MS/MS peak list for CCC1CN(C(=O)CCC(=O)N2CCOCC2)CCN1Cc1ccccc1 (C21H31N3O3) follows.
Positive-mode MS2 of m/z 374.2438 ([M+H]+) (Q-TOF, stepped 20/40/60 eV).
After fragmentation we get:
91.055 : 0.45 C7H7+ / 114.055 : 0.06 C5H8NO2+ / 142.087 : 0.13 C7H12NO2+ / 170.082 : 0.60 C8H12NO3+ / 203.155 : 0.03 C13H19N2+ / 259.181 : 0.07 C16H23N2O+
287.176 : 1.00 C17H23N2O2+ / 374.244 : 0.25 C21H32N3O3+
Ion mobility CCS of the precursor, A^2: 186.3
